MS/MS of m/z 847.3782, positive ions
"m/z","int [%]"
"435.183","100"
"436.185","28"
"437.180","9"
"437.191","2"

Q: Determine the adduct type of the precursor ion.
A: [2M+Na]+
Q: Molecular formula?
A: C22H28N4O2S
Q: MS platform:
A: Bruker timsTOF Pro 2
Q: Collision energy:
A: stepped 20/40/60 eV
Q: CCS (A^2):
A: 287.2
